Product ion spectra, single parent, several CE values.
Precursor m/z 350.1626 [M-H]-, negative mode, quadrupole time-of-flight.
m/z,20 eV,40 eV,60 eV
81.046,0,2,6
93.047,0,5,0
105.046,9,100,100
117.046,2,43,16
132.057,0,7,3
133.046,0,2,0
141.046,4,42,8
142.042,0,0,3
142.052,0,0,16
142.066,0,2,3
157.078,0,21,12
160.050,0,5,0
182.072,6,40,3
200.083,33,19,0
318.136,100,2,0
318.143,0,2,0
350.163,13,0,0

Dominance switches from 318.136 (C18H16N5O-) to 105.046 (C6H5N2-) across the collision energy range.
1. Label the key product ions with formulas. 318.136 C18H16N5O-, 200.083 C11H10N3O-, 182.072 C11H8N3-, 157.078 C10H9N2-, 141.046 C9H5N2-, 117.046 C7H5N2-, 105.046 C6H5N2-
2. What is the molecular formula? C19H21N5O2
3. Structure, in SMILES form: COC1CC(c2ncc[nH]2)N(C(=O)c2ccc(-n3nccc3C)cc2)C1
